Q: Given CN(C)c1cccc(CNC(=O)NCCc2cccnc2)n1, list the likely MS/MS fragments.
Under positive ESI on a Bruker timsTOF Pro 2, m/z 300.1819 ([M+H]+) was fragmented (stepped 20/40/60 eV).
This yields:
# INTENSE, over 30%
135.092 178.098 152.119 106.066 94.066 300.183
# MODERATE, 5 to 30%
120.069 149.072
# FAINT, up to 5%
77.039 123.093 92.050 93.058
